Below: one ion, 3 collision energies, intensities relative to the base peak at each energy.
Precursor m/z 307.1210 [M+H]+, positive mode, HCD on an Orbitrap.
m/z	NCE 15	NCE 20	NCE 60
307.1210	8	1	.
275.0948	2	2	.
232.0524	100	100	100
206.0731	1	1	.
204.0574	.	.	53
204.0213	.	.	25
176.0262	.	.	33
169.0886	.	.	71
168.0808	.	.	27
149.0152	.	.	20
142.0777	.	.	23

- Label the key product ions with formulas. 232.0524 C13H11ClNO+; 204.0574 C12H11ClN+; 204.0213 C11H7ClNO+; 176.0262 C10H7ClN+; 169.0886 C12H11N+; 168.0808 C12H10N+
- Predicted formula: C16H19ClN2O2
- SMILES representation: CCn1cc(-c2ccc(Cl)cc2)cc1C(=O)NCCOC
